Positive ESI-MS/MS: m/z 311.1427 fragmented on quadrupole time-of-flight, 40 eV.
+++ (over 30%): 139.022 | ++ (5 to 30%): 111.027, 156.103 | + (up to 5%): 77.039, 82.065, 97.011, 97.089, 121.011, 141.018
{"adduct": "[M+H]+", "formula": "C15H22N2O3S", "smiles": "CCc1ccsc1C(=O)NC1CC(N(CC)CC(=O)O)C1"}
